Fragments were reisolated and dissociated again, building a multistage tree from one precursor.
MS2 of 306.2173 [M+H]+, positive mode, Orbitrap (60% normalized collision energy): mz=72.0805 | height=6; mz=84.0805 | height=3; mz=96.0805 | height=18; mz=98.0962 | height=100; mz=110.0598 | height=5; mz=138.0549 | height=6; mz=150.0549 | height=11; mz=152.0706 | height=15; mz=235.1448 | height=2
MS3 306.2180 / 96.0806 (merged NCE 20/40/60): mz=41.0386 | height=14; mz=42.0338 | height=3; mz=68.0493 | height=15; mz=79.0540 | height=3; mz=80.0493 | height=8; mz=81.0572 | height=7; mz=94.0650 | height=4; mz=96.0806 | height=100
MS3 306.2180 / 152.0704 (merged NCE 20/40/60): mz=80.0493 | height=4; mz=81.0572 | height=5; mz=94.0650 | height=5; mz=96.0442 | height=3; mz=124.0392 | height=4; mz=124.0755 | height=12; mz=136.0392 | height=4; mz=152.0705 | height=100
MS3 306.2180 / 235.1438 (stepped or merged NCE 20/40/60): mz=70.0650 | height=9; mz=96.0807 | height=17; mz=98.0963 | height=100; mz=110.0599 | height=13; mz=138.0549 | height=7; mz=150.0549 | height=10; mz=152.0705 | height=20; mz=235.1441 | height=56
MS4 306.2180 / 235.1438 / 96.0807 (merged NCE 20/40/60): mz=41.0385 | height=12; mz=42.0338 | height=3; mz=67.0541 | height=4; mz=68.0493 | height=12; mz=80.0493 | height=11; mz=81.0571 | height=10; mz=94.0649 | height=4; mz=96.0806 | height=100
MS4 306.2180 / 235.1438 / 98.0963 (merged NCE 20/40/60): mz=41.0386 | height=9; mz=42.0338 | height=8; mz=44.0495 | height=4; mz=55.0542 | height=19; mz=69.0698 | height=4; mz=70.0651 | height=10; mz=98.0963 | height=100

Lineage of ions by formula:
C17H28N3O2+, minus C11H18N2O2 gives C6H10N+
C17H28N3O2+, minus C9H18N2 gives C8H10NO2+
C17H28N3O2+, minus C4H9N gives C13H19N2O2+, minus C7H9NO2 gives C6H10N+
C17H28N3O2+, minus C4H9N gives C13H19N2O2+, minus C7H7NO2 gives C6H12N+
formula: C17H27N3O2
smiles: Cn1c(CN2CCCCC2)cc(=O)c(O)c1CN1CCCC1
name: 3-hydroxy-1-methyl-6-(piperidin-1-ylmethyl)-2-(pyrrolidin-1-ylmethyl)pyridin-4(1H)-one
